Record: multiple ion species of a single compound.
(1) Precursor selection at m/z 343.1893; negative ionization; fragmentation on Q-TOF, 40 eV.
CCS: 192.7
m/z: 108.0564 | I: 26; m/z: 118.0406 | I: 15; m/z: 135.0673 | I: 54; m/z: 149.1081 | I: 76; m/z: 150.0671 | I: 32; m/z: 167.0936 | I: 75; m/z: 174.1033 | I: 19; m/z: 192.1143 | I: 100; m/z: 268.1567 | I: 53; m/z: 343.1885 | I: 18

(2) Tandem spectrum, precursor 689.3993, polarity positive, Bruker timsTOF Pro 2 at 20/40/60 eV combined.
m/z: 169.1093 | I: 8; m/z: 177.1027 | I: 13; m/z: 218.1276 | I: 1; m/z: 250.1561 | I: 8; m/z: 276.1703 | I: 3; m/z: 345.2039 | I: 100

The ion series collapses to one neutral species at 344.1966 from 343.1893 as [M-H]-, 344.1960 from 689.3993 as [2M+H]+.
- Candidate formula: C17H24N6O2
- Annotated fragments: from the [M-H]- precursor, 192.1143 C10H14N3O-; 167.0936 C7H11N4O-; 150.0671 C7H8N3O-; 149.1081 C9H13N2-; 135.0673 C6H7N4-
- Which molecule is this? 5-[(2S,4R)-1-(3-cyclohexyl-1H-pyrazole-5-carbonyl)-4-methoxypyrrolidin-2-yl]-1H-1,2,4-triazole
- Top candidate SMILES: COC1CC(c2ncn[nH]2)N(C(=O)c2cc(C3CCCCC3)n[nH]2)C1
